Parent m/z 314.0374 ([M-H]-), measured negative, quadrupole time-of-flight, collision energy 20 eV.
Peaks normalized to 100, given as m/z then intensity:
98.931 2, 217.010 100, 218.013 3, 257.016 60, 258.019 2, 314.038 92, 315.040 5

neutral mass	315.0444
precursor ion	C12H13ClN3O3S-
fragments	217.010 C9H10ClO2S-
formula	C12H14ClN3O3S
rdbe	7
groups	sulfonamide, benzene ring, aryl chloride
smiles	Cc1nnc(NS(=O)(=O)c2cc(C(C)C)ccc2Cl)o1
